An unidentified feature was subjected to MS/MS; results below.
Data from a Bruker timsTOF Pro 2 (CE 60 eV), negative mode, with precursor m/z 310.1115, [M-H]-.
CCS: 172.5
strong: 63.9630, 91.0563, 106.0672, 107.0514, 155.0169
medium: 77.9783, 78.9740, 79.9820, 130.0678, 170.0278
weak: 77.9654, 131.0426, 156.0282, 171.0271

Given [M-H]-, one obtains M = 310.1115 + 1.0073 = 311.1188 Da.
Candidate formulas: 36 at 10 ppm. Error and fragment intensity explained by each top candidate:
C15H21NO4S -1.1 ppm, 100%
C10H22ClN5O2S +1.6 ppm, 99%
C8H21N7O2S2 -3.3 ppm, 99%
C8H18FN7O3S +3.8 ppm, 100%
C11H17N7O2S +7.5 ppm, 100%
In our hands C15H21NO4S and C11H17N7O2S covered the product ions equally; we went with C15H21NO4S (-1.1 ppm, RDBE 6).
Annotated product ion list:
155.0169 C7H7O2S-, loss of C8H13NO2
107.0514 C7H7O-, loss of C8H13NO3S
106.0672 C7H8N-, loss of C8H12O4S
91.0563 C7H7-, loss of C8H13NO4S
63.9630 O2S-, loss of C15H20NO2
These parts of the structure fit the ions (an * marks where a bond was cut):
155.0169 *S(=O)(=O)c1cccc(C)c1
91.0563 *c1cccc(C)c1
Taken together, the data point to Cc1cccc(S(=O)(=O)NC2CC(O)C23CCOCC3)c1 (C15H21NO4S).
